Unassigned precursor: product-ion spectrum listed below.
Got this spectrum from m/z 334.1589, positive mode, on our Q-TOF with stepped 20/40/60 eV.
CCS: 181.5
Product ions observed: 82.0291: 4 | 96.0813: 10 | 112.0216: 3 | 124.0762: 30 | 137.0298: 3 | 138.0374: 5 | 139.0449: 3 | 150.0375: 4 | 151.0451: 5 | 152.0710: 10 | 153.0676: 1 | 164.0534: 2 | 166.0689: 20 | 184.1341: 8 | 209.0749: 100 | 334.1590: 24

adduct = [M+H]+
formula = C17H23N3O2S
smiles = Cc1cnc(C2CCN(C(=O)c3oc(C(C)C)nc3C)CC2)s1
